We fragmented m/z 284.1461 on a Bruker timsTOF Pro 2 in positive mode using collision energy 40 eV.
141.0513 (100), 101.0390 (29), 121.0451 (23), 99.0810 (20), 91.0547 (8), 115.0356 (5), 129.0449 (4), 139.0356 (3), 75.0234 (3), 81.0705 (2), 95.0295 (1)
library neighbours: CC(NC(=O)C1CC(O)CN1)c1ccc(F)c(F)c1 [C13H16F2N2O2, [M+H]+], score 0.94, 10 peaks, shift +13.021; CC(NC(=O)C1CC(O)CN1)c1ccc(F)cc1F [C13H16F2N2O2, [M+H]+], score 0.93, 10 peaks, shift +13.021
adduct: [M+H]+
candidate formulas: C15H19F2NO2 (+1.5 ppm), C8H16F3N7O (+7.0 ppm), C9H22ClN5O3 (-8.1 ppm); 17 CHNOPSFCl formulas within 10 ppm
formula: C15H19F2NO2
smiles: CC1CC(C)C(C(=O)NC(C)c2ccc(F)c(F)c2)O1
